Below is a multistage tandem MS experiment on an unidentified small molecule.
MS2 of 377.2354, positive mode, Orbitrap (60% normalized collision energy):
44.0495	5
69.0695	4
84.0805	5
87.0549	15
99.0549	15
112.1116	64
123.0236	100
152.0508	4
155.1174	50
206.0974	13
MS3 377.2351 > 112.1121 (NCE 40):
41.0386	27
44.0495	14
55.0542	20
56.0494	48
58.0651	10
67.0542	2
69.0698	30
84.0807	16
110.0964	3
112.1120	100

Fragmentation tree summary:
C20H30FN4O2+ -(C13H16FN3O2)-> C7H14N+
{"adduct": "[M+H]+", "formula": "C20H29FN4O2", "smiles": "O=C(NCCN1CCCCC1)NC1CCN(C(=O)c2ccccc2F)CC1"}
